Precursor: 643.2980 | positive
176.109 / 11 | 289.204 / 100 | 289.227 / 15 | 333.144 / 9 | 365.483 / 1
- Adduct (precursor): [2M+Na]+
- Elemental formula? C16H18N6O
- Key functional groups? lactam; nitrile; pyridine; pyrazole
- What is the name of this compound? 6-{[(2S,3R)-2-(1,5-dimethyl-1H-pyrazol-4-yl)-1-methyl-5-oxopyrrolidin-3-yl]amino}pyridine-3-carbonitrile
- Structure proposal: C1(Nc2ccc(C#N)cn2)CC(=O)N(C)C1c1cnn(C)c1C
- Instrument: Bruker timsTOF Pro 2
- Energy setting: 40 eV
- Collision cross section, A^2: 260.5
